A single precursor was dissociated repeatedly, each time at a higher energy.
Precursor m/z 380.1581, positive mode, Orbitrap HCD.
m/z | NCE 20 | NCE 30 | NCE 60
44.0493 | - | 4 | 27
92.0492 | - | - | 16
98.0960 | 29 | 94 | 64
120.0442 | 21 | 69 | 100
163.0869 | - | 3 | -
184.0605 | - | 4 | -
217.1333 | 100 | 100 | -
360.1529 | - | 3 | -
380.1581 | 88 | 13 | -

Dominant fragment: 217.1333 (C13H17N2O+) at low energy, 120.0442 (C7H6NO+) at high energy.
1. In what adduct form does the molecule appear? [M+H]+
2. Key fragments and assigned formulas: 217.1333 C13H17N2O+, 120.0442 C7H6NO+, 98.0960 C6H12N+, 92.0492 C6H6N+, 44.0493 C2H6N+
3. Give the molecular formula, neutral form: C19H20F3N3O2
4. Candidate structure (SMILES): O=C(Cc1cccnc1)N1CCCC(COc2ncccc2C(F)(F)F)C1
